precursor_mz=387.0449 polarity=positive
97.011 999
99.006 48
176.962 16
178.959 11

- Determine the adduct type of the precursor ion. [M+H]+
- Which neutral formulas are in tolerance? C15H16Cl2N4O2S (+1.4 ppm), C24H6F4O (+5.6 ppm), C11H16FN2O8PS (+7.1 ppm), C11H12ClN8O4P (-8.1 ppm); 228 CHNOPSFCl formulas within 10 ppm
- Formula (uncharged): C15H16Cl2N4O2S
- Name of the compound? 4,5-dichloro-2-(2-oxo-2-{4-[(thiophen-2-yl)methyl]piperazin-1-yl}ethyl)-2,3-dihydropyridazin-3-one
- 2D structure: c1ccc(CN2CCN(C(=O)Cn3ncc(Cl)c(Cl)c3=O)CC2)s1
- Instrument: Bruker timsTOF Pro 2
- Which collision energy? 40 eV
- Collision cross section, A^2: 178.0
